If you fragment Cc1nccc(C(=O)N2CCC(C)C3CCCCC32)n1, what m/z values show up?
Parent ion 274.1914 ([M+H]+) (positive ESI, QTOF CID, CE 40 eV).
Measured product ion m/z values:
77.0393 2 C6H5+
79.0549 11 C6H7+
81.0706 40 C6H9+
93.0453 100 C5H5N2+
95.0609 44 C5H7N2+
95.0863 44 C7H11+
109.1016 2 C8H13+
110.0969 7 C7H12N+
120.0561 2 C6H6N3+
121.0402 18 C6H5N2O+
138.0669 9 C6H8N3O+
150.0669 29 C7H8N3O+
152.1438 14 C10H18N+
Ion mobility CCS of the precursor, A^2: 161.8
